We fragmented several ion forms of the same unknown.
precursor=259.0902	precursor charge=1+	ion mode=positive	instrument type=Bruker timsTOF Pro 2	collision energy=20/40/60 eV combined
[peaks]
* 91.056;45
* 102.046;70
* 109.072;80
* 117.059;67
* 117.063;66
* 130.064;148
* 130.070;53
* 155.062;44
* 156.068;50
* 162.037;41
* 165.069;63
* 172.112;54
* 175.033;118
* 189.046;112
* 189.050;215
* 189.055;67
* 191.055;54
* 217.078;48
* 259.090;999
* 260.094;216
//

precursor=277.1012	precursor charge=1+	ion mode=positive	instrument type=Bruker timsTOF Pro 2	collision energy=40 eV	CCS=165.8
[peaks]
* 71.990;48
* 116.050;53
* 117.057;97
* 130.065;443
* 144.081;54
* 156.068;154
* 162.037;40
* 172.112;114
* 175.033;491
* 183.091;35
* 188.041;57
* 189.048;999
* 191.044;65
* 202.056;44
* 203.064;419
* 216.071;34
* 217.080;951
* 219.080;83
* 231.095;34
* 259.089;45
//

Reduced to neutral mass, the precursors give 276.0935 from 259.0902 as [M+H-H2O]+; 276.0939 from 277.1012 as [M+H]+.
1. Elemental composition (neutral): C14H16N2O2S
2. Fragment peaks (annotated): from the [M+H]+ precursor, 217.080 C12H13N2S+; 203.064 C11H11N2S+; 189.048 C10H9N2S+; 188.041 C10H8N2S+; 175.033 C9H7N2S+
3. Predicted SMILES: c1cc(C(C)C)ccc1-n1ccnc1SCC(=O)O
